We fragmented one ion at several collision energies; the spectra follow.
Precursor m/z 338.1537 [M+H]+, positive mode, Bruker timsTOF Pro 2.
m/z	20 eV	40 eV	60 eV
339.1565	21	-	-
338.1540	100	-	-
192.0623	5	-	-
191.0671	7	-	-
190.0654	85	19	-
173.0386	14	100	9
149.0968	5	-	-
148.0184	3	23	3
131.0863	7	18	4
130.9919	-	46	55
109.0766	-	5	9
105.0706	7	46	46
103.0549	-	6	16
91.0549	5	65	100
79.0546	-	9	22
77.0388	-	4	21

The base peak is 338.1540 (C16H24N3O3S+) when the collision energy is low and 91.0549 (C7H7+) when it is high.
Q: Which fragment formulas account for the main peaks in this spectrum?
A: 131.0863 C10H11+; 130.9919 C3H3N2O2S+; 105.0706 C8H9+; 103.0549 C8H7+; 91.0549 C7H7+; 79.0546 C6H7+; 77.0388 C6H5+
Q: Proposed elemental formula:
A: C16H23N3O3S
Q: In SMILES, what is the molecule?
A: CC(c1ccccc1)C(CO)NS(=O)(=O)c1cn(C(C)C)cn1
Q: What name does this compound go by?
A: N-(1-hydroxy-3-phenylbutan-2-yl)-1-(propan-2-yl)-1H-imidazole-4-sulfonamide
